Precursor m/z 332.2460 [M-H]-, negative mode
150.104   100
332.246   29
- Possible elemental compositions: C18H31N5O (+1.2 ppm), C18H39NS2 (+2.7 ppm), C16H36N3O2P (-3.7 ppm), C17H36ClN3O (-4.2 ppm), C17H35NO5 (+5.3 ppm); 8 CHNOPSFCl formulas within 10 ppm
- Which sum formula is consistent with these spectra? C18H31N5O
- Fragmentation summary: 150.104 C8H12N3-
- double_bond_equivalents: 6
- Elucidated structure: CC1(C)CC(NC(=O)N2CCCCC2c2ncc[nH]2)CC(C)(C)N1
- Instrument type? Bruker timsTOF Pro 2
- CE: 20 eV
- Collision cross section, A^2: 190.4
